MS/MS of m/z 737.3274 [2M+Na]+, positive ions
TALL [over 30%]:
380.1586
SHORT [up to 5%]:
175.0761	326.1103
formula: C19H23N3O4
fragments: 380.1586 C19H23N3NaO4+
smiles: COC1CC(c2nnc(C)o2)N(C(=O)c2ccc(OCC3CC3)cc2)C1
instrument: Bruker timsTOF Pro 2
collision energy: 60 eV
ccs: 282.9
